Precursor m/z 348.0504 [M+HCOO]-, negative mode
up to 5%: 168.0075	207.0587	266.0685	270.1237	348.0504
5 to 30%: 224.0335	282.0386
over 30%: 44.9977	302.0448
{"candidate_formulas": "C11H14FN3O2S2 (+3.5 ppm), C10H11ClFN5O3 (-4.1 ppm), C10H16ClF2NO3S (+4.8 ppm), C16H8F3NO2 (+4.9 ppm); 32 CHNOPSFCl formulas within 5 ppm", "formula": "C10H11ClFN5O3", "class": "Nucleosides, nucleotides, and analogues > Purine nucleosides > Purine 2-deoxyribonucleosides", "smiles": "C1(CO)OC(n2cnc3c(N)nc(Cl)nc32)C(F)C1O", "name": "Clofarabine", "instrument": "Orbitrap ID-X", "collision_energy": "NCE 20"}
